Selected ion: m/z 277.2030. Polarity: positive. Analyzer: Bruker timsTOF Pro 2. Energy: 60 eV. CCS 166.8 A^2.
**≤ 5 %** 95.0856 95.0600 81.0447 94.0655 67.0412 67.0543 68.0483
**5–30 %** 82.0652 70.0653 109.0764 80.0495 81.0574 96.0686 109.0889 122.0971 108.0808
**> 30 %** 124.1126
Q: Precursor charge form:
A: [M+H]+
Q: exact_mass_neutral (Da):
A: 276.1950
Q: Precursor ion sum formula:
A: C15H25N4O+
Q: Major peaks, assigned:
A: 124.1126 C8H14N+; 82.0652 C5H8N+; 70.0653 C4H8N+
Q: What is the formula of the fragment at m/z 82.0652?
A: C5H8N+
Q: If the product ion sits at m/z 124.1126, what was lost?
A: C7H11N3O
Q: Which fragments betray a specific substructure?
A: 70.0653 = pyrrolinium (proline/pyrrolidine immonium)
Q: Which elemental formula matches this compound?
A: C15H24N4O
Q: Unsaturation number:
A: 6
Q: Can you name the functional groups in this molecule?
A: amide, tertiary amine, pyrrolidine, imidazole
Q: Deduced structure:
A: Cn1ccnc1CCNC(=O)C(C1CC1)N1CCCC1
